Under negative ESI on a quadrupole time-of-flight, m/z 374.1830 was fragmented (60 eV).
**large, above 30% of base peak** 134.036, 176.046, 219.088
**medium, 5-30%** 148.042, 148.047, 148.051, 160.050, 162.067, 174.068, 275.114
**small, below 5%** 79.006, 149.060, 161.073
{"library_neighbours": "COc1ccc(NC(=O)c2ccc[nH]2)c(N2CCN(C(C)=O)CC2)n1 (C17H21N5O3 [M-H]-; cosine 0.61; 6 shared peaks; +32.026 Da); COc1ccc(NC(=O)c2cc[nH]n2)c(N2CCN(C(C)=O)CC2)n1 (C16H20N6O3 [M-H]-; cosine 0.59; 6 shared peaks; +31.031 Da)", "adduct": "[M-H]-", "candidate_formulas": "C16H27F2N5OS (-0.4 ppm), C18H25N5O4 (-1.0 ppm), C13H26ClN9O2 (+1.3 ppm), C15H31F2NO5S (+3.1 ppm), C16H22FN9O (-7.6 ppm); 58 CHNOPSFCl formulas within 10 ppm", "formula": "C18H25N5O4", "fragments": "219.088 C10H11N4O2-, 176.046 C8H6N3O2-, 174.068 C9H8N3O-, 162.067 C8H8N3O-, 160.050 C8H6N3O-, 148.051 C7H6N3O-, 148.042 C8H6NO2-, 134.036 C6H4N3O-", "groups": "amide; lactam; methoxy; pyridine; piperazine", "smiles": "COc1ccc(NC(=O)C2CCNC(=O)C2)c(N2CCN(C(C)=O)CC2)n1", "name": "N-[2-(4-acetylpiperazin-1-yl)-6-methoxypyridin-3-yl]-2-oxopiperidine-4-carboxamide"}
